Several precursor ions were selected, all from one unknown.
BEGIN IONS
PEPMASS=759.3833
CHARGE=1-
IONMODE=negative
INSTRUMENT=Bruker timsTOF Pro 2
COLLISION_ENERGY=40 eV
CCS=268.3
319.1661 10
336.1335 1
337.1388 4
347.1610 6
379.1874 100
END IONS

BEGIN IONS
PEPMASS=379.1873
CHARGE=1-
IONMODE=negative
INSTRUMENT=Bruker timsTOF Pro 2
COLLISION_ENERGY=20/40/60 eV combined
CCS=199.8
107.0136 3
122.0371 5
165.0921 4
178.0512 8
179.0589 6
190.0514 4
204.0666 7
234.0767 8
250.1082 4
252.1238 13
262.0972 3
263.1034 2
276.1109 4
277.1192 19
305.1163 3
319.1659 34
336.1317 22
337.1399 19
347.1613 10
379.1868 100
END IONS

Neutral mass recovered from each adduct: 380.1953 from 759.3833 as [2M-H]-, 380.1946 from 379.1873 as [M-H]-.
Formula: C19H28N2O6
Fragments: from the [2M-H]- precursor, 379.1874 C19H27N2O6-; 347.1610 C18H23N2O5-; 337.1388 C16H21N2O6-; 319.1661 C17H23N2O4-
Smiles: COc1cc(C(=O)N2CCOC(CN(C)CC(=O)O)C2)ccc1OC(C)C
Name: 2-[({4-[3-methoxy-4-(propan-2-yloxy)benzoyl]morpholin-2-yl}methyl)(methyl)amino]acetic acid
